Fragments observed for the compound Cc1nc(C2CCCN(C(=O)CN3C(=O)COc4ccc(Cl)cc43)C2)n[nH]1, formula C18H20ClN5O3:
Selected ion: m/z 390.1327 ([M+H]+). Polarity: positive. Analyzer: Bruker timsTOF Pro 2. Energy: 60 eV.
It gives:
m/e | INTENSITY | Ion
---: | ---: | ---:
77.0391 | 109 | C6H5+
111.0001 | 145 | C6H4Cl+
113.0156 | 168 | C6H6Cl+
138.1030 | 552 | C7H12N3+
141.0105 | 697 | C7H6ClO+
165.1138 | 122 | C8H13N4+
167.1296 | 311 | C8H15N4+
168.0215 | 999 | C8H7ClNO+
